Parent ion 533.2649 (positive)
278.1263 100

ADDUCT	[2M+Na]+
FORMULA	C15H17N3O
RDBE	9
INSTRUMENT	Bruker timsTOF Pro 2
COLLISION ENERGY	stepped 20/40/60 eV
CCS	225.6
